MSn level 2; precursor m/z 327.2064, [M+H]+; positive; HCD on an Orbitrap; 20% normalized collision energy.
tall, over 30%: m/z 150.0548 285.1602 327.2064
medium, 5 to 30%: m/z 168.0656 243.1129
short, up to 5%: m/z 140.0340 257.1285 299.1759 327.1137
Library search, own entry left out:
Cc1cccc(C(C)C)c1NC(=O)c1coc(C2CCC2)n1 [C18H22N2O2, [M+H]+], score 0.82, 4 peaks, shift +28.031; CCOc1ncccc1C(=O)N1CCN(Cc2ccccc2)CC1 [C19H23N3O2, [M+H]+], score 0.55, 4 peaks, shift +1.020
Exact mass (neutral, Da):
326.1994
Formula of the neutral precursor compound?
C20H26N2O2
Tentative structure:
CCOc1ncccc1C(=O)Nc1c(C(C)C)cccc1C(C)C
